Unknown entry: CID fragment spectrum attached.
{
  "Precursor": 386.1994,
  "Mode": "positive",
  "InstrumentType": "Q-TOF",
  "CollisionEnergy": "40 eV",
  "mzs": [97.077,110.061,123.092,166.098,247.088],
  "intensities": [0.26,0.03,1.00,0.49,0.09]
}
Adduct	[M+H]+
Formula	C20H24FN5O2
Smiles	O(c1ccc(C#N)cc1F)C1CCN(C(=O)NC(C)c2cnn(C)c2C)CC1
